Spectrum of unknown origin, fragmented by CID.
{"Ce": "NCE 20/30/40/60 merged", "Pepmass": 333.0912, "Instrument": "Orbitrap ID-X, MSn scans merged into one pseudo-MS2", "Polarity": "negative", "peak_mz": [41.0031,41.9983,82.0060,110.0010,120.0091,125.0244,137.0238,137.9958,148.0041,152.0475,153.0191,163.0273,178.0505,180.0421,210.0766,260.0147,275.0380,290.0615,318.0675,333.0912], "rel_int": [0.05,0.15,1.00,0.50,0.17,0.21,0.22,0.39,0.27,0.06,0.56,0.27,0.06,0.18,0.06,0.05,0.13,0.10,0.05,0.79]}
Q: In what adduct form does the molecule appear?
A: [M-H]-
Q: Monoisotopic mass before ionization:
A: 334.0987
Q: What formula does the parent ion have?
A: C16H17N2O4S-
Q: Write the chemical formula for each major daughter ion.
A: 318.0675 C15H14N2O4S-, 210.0766 C10H12NO4-, 180.0421 C9H8O4-, 178.0505 C9H8NO3-, 152.0475 C8H8O3-, 41.9983 CNO-
Q: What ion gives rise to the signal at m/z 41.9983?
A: CNO-
Q: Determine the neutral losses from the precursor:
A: CH3 (a methyl radical) to 318.0675
Q: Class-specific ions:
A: 41.9983 = cyanate
Q: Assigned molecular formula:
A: C16H18N2O4S
Q: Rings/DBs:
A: 9
Q: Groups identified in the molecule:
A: amide; methoxy; benzene ring; thiophene
Q: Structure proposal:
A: COc1c(OC)cc(C(=O)NN=Cc2ccsc2C)cc1OC
